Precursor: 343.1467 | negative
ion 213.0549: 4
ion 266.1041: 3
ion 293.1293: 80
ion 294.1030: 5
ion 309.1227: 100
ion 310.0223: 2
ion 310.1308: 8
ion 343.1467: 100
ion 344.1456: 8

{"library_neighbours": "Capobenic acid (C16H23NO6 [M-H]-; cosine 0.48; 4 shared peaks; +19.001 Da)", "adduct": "[M-H]-", "formula": "C19H21FN2O3", "smiles": "COc1cc(OC)cc(C(=O)Nc2c(F)cccc2N2CCCC2)c1", "name": "N-[2-fluoro-6-(pyrrolidin-1-yl)phenyl]-3,5-dimethoxybenzamide", "instrument": "Bruker timsTOF Pro 2", "collision_energy": "20 eV", "ccs": "185.8"}
